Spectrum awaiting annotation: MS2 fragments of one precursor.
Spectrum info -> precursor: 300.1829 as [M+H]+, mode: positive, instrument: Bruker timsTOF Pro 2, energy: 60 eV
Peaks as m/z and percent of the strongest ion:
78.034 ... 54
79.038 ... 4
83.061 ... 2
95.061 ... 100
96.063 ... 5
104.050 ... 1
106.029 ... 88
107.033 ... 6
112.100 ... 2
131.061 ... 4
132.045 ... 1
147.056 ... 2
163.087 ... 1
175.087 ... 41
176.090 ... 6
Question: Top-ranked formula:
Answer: C16H21N5O
Question: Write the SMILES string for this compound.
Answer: N1(C(=O)c2ccncc2)CCCN(Cc2nccn2C)CC1
Question: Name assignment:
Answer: 1-[(1-methyl-1H-imidazol-2-yl)methyl]-4-(pyridine-4-carbonyl)-1,4-diazepane
